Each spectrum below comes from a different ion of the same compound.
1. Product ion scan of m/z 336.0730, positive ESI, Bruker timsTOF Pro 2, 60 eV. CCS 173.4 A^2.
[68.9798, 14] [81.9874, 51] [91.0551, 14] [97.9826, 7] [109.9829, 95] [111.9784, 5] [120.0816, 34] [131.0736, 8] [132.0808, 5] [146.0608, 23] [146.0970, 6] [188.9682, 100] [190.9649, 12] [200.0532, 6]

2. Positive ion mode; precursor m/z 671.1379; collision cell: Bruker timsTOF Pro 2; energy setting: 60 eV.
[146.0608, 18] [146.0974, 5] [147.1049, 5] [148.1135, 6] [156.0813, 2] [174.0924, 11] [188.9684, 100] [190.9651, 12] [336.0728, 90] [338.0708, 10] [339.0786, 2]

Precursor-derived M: 335.0657 from 336.0730 as [M+H]+; 335.0653 from 671.1379 as [2M+H]+.
Which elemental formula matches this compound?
C16H17NO3S2
Fragment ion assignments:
from the [2M+H]+ precursor, 336.0728 C16H18NO3S2+, 188.9684 C6H5O3S2+, 174.0924 C11H12NO+, 148.1135 C10H14N+, 146.0608 C9H8NO+
2D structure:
Cc1ccc2c(c1)N(C(=O)c1csc(S(C)(=O)=O)c1)CCC2
